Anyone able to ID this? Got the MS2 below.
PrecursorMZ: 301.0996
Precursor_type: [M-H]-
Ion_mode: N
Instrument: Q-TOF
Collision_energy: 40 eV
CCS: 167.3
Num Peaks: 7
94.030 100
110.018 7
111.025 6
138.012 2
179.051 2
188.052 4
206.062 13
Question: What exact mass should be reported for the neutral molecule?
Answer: 302.1067
Question: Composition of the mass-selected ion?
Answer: C16H14FN2O3-
Question: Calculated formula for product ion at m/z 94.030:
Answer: C5H4NO-
Question: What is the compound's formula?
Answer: C16H15FN2O3
Question: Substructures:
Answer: amide, phenol, benzene ring, pyridine, pyrrolidine, aryl fluoride
Question: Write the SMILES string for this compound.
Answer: O=C(c1ccc(F)cc1O)N1CCC(Oc2cccnc2)C1
